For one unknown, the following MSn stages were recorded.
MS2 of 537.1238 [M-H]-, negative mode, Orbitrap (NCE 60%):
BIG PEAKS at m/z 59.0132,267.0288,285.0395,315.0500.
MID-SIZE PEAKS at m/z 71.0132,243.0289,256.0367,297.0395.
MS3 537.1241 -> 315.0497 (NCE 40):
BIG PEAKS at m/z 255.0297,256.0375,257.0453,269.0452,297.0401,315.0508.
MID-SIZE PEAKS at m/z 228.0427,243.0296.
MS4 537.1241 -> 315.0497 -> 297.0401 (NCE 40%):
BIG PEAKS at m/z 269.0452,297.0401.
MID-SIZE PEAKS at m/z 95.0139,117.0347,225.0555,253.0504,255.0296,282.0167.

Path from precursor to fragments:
C24H25O14- -(C8H14O7)-> C16H11O7- -(H2O)-> C16H9O6-
1. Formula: C24H26O14
2. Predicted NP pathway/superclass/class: Shikimates and Phenylpropanoids > Xanthones
3. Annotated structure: O=c1c2cc(O)ccc2oc2cc(O)c(C3OC(CO)C(O)C(O)C3OC3OCC(O)(CO)C3O)c(O)c12
4. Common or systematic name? Sibiricaxanthone B
